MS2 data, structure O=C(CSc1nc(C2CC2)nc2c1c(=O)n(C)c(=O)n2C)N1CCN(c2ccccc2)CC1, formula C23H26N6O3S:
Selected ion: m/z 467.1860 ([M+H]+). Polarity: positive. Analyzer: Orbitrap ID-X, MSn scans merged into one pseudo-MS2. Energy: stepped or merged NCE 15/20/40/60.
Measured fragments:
strong (>30%): 305.0702 [C13H13N4O3S+] 277.0753 [C12H13N4O2S+]
medium (5-30%): 467.1857 [C23H27N6O3S+] 281.0704 262.0518 220.0539 107.0240
weak (<5%): 263.0597 [C11H11N4O2S+] 174.0663 69.0447
